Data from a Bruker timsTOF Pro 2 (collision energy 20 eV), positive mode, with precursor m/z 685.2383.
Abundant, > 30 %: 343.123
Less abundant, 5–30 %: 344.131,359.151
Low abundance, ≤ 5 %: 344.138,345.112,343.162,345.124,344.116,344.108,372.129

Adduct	[2M+H]+
Neutral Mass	342.1150
Formula	C17H18N4O2S
